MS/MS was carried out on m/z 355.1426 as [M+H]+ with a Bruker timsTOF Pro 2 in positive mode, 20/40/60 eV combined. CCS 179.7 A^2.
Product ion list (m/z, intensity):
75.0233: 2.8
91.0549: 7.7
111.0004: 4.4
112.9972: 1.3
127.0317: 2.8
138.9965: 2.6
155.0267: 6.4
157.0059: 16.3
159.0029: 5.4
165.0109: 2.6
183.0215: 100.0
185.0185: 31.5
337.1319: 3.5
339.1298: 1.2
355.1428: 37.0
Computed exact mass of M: 354.1346
Composition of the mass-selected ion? C17H24ClN2O4+
List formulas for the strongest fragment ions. 183.0215 C9H8ClO2+, 157.0059 C7H6ClO2+, 155.0267 C8H8ClO+, 111.0004 C6H4Cl+, 91.0549 C7H7+
Peak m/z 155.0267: C8H8ClO+
What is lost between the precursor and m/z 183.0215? C8H16N2O2
Any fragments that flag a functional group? 91.0549 = benzyl/tropylium
What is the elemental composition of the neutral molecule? C17H23ClN2O4
rdbe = 7
Groups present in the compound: amide, alcohol, tertiary amine, benzene ring, piperidine, aryl chloride
Structure, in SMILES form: CNC(=O)CC1(O)CCCN(Cc2cc3c(cc2Cl)OCCO3)C1
